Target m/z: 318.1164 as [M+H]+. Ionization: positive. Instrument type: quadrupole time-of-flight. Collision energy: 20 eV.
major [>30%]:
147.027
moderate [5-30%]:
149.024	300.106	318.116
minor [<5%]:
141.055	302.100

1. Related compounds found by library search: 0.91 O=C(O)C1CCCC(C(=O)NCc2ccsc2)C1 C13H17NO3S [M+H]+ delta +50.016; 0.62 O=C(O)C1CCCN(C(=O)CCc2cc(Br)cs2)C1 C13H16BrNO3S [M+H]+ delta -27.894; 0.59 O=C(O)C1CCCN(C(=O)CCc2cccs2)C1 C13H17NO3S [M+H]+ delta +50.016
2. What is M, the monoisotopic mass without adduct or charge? 317.1086
3. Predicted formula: C17H19NO3S
4. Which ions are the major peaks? 300.106 C17H18NO2S+; 149.024 C8H5O3+; 147.027 C9H7S+
5. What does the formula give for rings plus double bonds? 9
6. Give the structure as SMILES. CN(Cc1csc2ccccc12)C(=O)C1CCC(C(=O)O)C1
